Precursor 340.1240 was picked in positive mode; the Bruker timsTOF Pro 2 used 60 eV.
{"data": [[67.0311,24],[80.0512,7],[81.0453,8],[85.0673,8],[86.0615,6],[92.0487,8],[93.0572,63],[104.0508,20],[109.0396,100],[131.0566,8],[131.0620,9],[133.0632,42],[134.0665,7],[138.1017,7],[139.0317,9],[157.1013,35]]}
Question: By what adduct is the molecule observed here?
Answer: [M+Na]+
Question: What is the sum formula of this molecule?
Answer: C17H17F2N3O
Question: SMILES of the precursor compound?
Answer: Cc1ccc2c(c1)C(NC(=O)c1cc(C(F)F)ncn1)CCC2
Question: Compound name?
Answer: 6-(difluoromethyl)-N-[(1S)-7-methyl-1,2,3,4-tetrahydronaphthalen-1-yl]pyrimidine-4-carboxamide
